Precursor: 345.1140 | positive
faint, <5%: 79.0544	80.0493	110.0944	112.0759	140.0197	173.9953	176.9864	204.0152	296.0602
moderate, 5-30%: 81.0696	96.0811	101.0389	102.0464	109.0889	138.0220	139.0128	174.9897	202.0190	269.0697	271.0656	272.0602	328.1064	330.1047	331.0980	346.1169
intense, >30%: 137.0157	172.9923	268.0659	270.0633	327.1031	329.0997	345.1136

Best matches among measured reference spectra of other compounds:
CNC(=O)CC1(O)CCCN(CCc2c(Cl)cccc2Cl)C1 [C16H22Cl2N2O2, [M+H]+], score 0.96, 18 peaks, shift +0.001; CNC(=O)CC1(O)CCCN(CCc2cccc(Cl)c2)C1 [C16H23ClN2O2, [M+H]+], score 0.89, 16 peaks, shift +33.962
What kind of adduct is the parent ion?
[M+H]+
Which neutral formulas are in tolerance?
C12H23ClFN2O4P (-0.2 ppm), C16H22Cl2N2O2 (+2.6 ppm), C17H14F2N4O2 (-5.1 ppm), C20H18F2OS (+6.0 ppm), C12H22F2N2O3S2 (+7.9 ppm); 93 CHNOPSFCl formulas within 10 ppm
Best-fit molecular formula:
C16H22Cl2N2O2
Formula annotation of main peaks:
327.1031 C16H21Cl2N2O+, 268.0659 C14H16Cl2N+, 172.9923 C8H7Cl2+
Functional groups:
amide, alcohol, tertiary amine, benzene ring, piperidine, aryl chloride
Connectivity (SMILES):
CNC(=O)CC1(O)CCCN(CCc2cc(Cl)cc(Cl)c2)C1
Instrument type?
Bruker timsTOF Pro 2
Collision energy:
20/40/60 eV combined
CCS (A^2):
175.7
